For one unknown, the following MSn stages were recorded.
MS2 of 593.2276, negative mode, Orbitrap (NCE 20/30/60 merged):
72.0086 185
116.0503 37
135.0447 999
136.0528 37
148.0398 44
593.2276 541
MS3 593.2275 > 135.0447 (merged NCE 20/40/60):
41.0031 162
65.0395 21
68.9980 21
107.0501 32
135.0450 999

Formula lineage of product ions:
C35H33N2O7- -(C27H26N2O5)-> C8H7O2-
adduct	[M-H]-
formula	C35H34N2O7
class	Amino acids, peptides, and analogues
smiles	O1CCOc2cc(-c3cccc(COc4cc(OCc5cccc(C#N)c5)c(CNC(CO)C(=O)O)cc4C)c3C)ccc21
